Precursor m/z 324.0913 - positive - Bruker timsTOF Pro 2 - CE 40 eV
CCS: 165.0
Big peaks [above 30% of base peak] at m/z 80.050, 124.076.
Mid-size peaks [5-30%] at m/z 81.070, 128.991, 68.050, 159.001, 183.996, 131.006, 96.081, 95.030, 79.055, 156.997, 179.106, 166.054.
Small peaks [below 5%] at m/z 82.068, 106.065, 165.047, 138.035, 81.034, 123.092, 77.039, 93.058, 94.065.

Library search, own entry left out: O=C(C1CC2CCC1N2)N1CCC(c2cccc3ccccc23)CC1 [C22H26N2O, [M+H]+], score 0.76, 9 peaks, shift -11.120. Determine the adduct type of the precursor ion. [M+H]+. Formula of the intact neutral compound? C15H15ClFN3O2. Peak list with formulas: 159.001 C7H5ClFO+, 128.991 C6H3ClF+, 81.070 C6H9+, 80.050 C5H6N+, 68.050 C4H6N+. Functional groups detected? secondary amine; benzene ring; pyrrolidine; aryl fluoride; aryl chloride. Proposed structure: Fc1cc(OCc2noc(C3CC4CCC3N4)n2)ccc1Cl.
